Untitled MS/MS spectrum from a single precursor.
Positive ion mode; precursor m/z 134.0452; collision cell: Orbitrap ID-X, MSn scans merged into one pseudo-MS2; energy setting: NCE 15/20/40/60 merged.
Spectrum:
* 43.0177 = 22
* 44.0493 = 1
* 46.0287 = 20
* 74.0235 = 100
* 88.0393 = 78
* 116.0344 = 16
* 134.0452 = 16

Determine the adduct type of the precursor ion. [M+H]+. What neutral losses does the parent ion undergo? H2O (water) to 116.0344; CH2O2 (formic acid (or H2O + CO)) to 88.0393; C2H4O2 (acetic acid) to 74.0235. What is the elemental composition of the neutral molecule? C4H7NO4. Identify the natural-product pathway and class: Amino acids and Peptides / Small peptides / Aminoacids. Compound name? L-aspartic acid. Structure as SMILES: NC(CC(=O)O)C(=O)O.
